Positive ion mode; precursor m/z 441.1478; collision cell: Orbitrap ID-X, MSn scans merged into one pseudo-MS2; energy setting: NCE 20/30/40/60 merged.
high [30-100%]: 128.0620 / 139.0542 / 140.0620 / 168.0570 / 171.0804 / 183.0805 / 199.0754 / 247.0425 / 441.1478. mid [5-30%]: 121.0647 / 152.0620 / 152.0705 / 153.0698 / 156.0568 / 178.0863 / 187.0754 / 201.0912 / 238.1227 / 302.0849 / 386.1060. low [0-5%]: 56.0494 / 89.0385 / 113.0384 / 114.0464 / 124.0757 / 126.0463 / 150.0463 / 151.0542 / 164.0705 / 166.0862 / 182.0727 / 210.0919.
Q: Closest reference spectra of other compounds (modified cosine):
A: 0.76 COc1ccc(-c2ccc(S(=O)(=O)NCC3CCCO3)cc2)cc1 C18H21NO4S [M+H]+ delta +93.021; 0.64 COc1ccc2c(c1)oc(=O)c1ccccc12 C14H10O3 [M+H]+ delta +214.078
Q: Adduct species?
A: [M+H]+
Q: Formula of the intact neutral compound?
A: C23H24N2O5S
Q: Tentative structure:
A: c1c(OC2CN(S(=O)(=O)c3ccc(-c4ccc(OC)cc4)cc3)C2)cc(C)n(C)c1=O
